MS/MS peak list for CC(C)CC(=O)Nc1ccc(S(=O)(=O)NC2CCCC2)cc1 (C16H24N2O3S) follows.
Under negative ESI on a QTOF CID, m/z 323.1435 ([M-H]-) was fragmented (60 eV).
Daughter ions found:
90.035 7 C6H4N-
91.043 16 C6H5N-
92.050 45 C6H6N-
118.030 100 C7H4NO-
134.026 5
175.099 96 C11H13NO-
191.094 5
CCS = 195.5
